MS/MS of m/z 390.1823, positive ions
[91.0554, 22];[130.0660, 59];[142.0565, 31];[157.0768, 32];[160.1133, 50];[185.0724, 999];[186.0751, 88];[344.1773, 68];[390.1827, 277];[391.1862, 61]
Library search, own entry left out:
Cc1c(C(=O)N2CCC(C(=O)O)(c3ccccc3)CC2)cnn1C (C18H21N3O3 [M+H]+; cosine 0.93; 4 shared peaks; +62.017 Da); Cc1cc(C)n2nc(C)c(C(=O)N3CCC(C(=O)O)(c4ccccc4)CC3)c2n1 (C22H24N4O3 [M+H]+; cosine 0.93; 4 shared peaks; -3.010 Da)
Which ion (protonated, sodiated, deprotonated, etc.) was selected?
[M+H]+
Possible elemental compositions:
C13H24FN9O2S (-1.9 ppm), C23H23N3O3 (+2.8 ppm), C15H33ClNO6P (+4.2 ppm); 88 CHNOPSFCl formulas within 10 ppm
Anyone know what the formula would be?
C23H23N3O3
Canonical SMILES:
Cc1ccccc1-n1cc(C(=O)N2CCC(C(=O)O)(c3ccccc3)CC2)cn1
Instrument:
Bruker timsTOF Pro 2
Energy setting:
stepped 20/40/60 eV
CCS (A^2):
201.4
